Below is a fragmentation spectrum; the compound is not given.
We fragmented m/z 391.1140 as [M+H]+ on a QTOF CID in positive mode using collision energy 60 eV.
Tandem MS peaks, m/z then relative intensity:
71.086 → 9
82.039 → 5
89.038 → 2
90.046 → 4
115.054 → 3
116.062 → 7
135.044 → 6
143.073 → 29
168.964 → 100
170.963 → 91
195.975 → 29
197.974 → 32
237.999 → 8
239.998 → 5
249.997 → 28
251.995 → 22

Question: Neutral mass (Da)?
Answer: 390.1055
Question: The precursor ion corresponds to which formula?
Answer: C18H24BrN4O+
Question: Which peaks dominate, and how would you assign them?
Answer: 249.997 C10H9BrN3+, 237.999 C9H9BrN3+, 168.964 C7H6Br+, 135.044 C6H5N3O+, 90.046 C7H6+, 82.039 C3H4N3+, 71.086 C5H11+
Question: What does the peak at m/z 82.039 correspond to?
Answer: C3H4N3+
Question: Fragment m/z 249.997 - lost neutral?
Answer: C8H15NO
Question: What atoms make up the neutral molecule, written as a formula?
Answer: C18H23BrN4O
Question: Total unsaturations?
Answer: 9
Question: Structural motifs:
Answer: amide; benzene ring; aryl bromide
Question: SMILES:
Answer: CCC(CC)C(=O)N1CCn2c(Cc3cccc(Br)c3)nnc2C1
Question: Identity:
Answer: 1-{3-[(3-bromophenyl)methyl]-5H,6H,7H,8H-[1,2,4]triazolo[4,3-a]pyrazin-7-yl}-2-ethylbutan-1-one
